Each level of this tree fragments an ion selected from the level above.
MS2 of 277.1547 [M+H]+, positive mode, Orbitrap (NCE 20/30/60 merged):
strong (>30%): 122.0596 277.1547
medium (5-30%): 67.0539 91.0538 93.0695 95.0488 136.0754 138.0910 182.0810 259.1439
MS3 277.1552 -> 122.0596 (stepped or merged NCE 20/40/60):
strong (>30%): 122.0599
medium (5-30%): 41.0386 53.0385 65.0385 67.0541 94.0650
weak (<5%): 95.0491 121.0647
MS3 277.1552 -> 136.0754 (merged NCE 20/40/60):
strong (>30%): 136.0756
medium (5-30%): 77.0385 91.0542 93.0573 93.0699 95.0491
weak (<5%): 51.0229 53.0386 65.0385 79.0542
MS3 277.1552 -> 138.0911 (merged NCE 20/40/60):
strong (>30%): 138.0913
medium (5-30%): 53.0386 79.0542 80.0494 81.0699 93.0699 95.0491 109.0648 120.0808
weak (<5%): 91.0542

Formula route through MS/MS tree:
C15H21N2O3+ -(C8H13NO2)-> C7H8NO+
C15H21N2O3+ -(C7H11NO2)-> C8H10NO+
C15H21N2O3+ -(C7H9NO2)-> C8H12NO+
Assigned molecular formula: C15H20N2O3
SMILES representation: Cc1cc(C(=O)N2CCC3(CC2)CC3C(=O)O)c(C)[nH]1
